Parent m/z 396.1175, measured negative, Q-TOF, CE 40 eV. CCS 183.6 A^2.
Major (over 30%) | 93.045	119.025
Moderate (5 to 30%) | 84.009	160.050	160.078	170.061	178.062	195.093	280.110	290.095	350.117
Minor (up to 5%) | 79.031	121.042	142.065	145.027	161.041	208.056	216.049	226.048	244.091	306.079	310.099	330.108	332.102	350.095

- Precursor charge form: [M+HCOO]-
- Identify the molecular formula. C17H16F3N3O2
- What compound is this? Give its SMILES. O=C(Cc1cncnc1)N1CC(O)CC1c1ccccc1C(F)(F)F
